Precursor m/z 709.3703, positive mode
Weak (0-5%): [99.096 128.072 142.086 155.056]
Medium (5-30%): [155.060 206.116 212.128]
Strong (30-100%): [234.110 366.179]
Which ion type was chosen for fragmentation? [2M+Na]+. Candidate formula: C19H25N3O3. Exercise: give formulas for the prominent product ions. 366.179 C19H25N3NaO3+, 206.116 C10H17NNaO2+, 155.060 C10H7N2+. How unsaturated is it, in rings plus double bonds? 9. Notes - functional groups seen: amide, benzene ring. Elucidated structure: CCN(CC1CCOC1)C(=O)CCc1nc(-c2ccc(C)cc2)no1. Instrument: Bruker timsTOF Pro 2. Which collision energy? 60 eV. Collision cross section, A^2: 256.4.
